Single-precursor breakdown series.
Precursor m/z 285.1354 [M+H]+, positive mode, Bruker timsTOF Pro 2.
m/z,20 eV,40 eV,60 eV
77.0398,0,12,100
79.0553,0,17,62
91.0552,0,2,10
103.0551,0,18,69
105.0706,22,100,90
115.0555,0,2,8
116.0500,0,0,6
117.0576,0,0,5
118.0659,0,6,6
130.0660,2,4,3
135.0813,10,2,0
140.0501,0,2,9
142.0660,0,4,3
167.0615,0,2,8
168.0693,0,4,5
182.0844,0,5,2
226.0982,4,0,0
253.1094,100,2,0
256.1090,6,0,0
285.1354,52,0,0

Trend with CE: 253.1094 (C14H13N4O+) dominant early, 77.0398 (C6H5+) dominant late.
FRAGMENTS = 253.1094 C14H13N4O+, 105.0706 C8H9+, 103.0551 C8H7+, 79.0553 C6H7+, 77.0398 C6H5+
FORMULA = C15H16N4O2
NAME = N-{[3-(methoxymethyl)phenyl]methyl}-3-methyl-[1,2]oxazolo[5,4-d]pyrimidin-4-amine
SMILES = c1(NCc2cccc(COC)c2)ncnc2onc(C)c12
